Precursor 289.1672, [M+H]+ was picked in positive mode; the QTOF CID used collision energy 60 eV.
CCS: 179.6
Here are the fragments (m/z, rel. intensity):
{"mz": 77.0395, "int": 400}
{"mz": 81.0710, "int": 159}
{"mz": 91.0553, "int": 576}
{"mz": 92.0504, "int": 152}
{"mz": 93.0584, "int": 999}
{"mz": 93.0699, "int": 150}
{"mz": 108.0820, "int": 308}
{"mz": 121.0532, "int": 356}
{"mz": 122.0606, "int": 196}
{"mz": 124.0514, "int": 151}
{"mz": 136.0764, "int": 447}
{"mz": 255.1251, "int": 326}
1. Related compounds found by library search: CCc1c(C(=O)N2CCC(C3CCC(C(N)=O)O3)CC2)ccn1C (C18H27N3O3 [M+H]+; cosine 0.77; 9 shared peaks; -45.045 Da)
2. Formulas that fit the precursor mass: C13H25N2O3P (-1.2 ppm), C8H20N10S (+2.1 ppm), C15H20N4O2 (+4.5 ppm), C15H28OS2 (+6.1 ppm), C10H21ClN8 (+7.5 ppm); 18 CHNOPSFCl formulas within 10 ppm
3. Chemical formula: C15H20N4O2
4. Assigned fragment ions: 255.1251 C14H15N4O+, 136.0764 C8H10NO+, 124.0514 C5H6N3O+, 122.0606 C7H8NO+, 108.0820 C7H10N+, 93.0584 C6H7N+, 92.0504 C6H6N+
5. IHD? 8
6. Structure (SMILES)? CCc1n[nH]c(NC(=O)c2cc(O)nc(C(C)C)c2)c1C
